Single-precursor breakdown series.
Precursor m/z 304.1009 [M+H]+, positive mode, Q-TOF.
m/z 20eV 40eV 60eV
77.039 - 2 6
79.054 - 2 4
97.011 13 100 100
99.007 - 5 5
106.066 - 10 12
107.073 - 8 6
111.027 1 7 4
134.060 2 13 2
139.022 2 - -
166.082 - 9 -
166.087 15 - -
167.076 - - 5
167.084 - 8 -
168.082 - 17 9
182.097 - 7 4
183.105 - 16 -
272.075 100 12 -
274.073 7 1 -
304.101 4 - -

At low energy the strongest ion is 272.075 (C15H14NO2S+), but at high energy 97.011 (C5H5S+) outgrows it.
fragments	272.075 C15H14NO2S+; 166.087 C9H12NO2+; 134.060 C8H8NO+; 106.066 C7H8N+; 97.011 C5H5S+
formula	C16H17NO3S
smiles	O(C)C(=O)c1ccc(C)c(NC(=O)CCc2cccs2)c1
